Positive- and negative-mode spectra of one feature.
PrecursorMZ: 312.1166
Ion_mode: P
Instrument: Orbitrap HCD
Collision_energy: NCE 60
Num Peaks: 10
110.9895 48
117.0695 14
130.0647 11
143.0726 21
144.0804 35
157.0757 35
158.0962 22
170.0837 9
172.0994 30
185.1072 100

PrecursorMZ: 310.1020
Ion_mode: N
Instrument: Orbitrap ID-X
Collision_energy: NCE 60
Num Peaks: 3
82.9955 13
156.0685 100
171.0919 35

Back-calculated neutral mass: 311.1093 from 312.1166 as [M+H]+, 311.1093 from 310.1020 as [M-H]-.
FORMULA	C17H17N3OS
FRAGMENTS	from the [M+H]+ precursor, 185.1072 C12H13N2+; 172.0994 C11H12N2+; 157.0757 C10H9N2+; 130.0647 C9H8N+; 110.9895 C5H3OS+
SMILES	Cn1nccc1-c1ccc(CCNC(=O)c2ccsc2)cc1
NAME	N-{2-[4-(1-methyl-1H-pyrazol-5-yl)phenyl]ethyl}thiophene-3-carboxamide
